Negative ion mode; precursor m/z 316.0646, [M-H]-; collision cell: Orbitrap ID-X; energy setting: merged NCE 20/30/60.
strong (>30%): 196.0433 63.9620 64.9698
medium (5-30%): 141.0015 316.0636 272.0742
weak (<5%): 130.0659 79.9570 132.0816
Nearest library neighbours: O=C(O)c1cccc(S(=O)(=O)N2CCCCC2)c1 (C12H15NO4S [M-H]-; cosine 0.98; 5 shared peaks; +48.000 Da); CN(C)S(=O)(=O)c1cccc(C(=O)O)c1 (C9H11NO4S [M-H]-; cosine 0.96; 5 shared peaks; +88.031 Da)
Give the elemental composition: C16H15NO4S
Identify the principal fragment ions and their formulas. 272.0742 C15H14NO2S-, 196.0433 C9H10NO2S-, 141.0015 C6H5O2S-, 64.9698 HO2S-, 63.9620 O2S-
Predicted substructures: carboxylic acid; sulfonamide; benzene ring
What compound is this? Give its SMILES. O=C(O)c1cccc(S(=O)(=O)N2CCc3ccccc3C2)c1
